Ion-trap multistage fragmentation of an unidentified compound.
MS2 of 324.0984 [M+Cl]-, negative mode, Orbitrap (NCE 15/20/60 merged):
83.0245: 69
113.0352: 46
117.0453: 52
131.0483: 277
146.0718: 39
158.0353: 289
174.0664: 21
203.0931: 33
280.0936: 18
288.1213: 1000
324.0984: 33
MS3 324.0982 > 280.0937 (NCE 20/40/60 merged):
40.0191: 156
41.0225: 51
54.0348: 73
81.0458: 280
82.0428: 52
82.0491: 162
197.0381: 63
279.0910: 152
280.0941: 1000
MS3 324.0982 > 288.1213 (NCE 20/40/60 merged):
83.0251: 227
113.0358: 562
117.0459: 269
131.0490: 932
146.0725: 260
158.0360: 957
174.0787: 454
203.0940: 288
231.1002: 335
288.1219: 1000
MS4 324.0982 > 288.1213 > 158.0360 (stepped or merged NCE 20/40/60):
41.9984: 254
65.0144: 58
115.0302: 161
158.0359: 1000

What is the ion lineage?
C12H15ClN7O2- -(ClH)-> C12H14N7O2-
1. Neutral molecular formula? C12H15N7O2
2. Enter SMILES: Cn1nnnc1-c1cccc(NC(=O)CNC(=O)CN)c1
